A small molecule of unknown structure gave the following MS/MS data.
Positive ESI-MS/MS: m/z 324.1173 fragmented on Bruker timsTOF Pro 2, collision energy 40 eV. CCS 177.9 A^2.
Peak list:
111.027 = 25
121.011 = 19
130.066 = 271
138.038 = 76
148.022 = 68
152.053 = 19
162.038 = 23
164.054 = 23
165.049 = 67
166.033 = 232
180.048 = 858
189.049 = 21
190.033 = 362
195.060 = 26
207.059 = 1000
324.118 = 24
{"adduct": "[M+H]+", "neutral_mass": "323.1092", "formula": "C18H17N3OS", "name": "5-ethyl-2-[(1H-indol-3-yl)methyl]-6-methyl-3H,4H-thieno[2,3-d]pyrimidin-4-one", "smiles": "CCc1c(C)sc2nc(Cc3c[nH]c4ccccc34)[nH]c(=O)c12"}
